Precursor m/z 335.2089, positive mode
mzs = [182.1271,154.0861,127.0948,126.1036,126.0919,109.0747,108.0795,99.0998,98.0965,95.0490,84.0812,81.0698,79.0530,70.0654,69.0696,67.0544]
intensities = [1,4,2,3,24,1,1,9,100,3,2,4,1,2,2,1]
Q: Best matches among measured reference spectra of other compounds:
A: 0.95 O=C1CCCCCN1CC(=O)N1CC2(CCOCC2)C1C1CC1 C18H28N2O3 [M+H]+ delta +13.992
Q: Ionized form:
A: [M+H]+
Q: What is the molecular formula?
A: C17H26N4O3
Q: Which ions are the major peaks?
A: 154.0861 C8H12NO2+; 126.1036 C6H12N3+; 126.0919 C7H12NO+; 98.0965 C6H12N+; 81.0698 C6H9+
Q: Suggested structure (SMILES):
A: CCc1nc(C2CCCN(C(=O)CN3CCCCCC3=O)C2)no1
Q: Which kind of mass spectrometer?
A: Bruker timsTOF Pro 2
Q: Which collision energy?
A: 60 eV
Q: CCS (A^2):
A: 178.7
